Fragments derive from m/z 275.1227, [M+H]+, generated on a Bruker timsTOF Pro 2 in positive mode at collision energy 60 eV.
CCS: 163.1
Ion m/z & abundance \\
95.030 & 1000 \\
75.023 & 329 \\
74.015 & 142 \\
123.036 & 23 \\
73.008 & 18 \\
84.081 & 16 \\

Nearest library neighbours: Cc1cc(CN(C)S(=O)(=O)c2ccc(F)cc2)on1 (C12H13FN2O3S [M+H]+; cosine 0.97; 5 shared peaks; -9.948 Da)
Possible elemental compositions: C12H16F6 (-0.7 ppm), C12H19FN2O2S (+1.1 ppm), C11H18N2O6 (-3.9 ppm), C12H22N2OS2 (-7.0 ppm); 26 CHNOPSFCl formulas within 10 ppm
Proposed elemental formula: C12H19FN2O2S
Label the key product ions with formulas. 95.030 C6H4F+, 75.023 C6H3+, 74.015 C6H2+
Anyone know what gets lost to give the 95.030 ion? C6H16N2O2S
Structure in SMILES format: C(C)C(N)(CC)CNS(=O)(=O)c1cccc(F)c1
